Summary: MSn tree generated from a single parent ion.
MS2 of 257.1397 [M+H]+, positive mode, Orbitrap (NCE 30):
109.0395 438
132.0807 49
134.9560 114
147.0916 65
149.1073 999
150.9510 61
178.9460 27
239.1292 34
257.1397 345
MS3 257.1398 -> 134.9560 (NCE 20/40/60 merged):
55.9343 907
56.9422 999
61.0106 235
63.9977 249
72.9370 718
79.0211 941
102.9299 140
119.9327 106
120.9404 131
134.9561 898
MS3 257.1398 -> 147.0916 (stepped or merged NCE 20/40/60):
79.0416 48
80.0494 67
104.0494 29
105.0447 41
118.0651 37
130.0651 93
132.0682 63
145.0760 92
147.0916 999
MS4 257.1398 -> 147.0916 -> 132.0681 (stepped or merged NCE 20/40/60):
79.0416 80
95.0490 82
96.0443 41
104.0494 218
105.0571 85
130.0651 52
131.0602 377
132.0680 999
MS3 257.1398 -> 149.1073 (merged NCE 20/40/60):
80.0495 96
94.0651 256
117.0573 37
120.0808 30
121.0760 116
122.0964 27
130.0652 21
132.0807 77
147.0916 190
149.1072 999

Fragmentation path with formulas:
C14H17N4O+ -(C5H6N2O)-> C9H11N2+ -(CH3)-> C8H8N2+
C14H17N4O+ -(C5H4N2O)-> C9H13N2+
Formula	C14H16N4O
Smiles	Cc1[nH]ncc1C(=O)N1CCCC1c1cccnc1
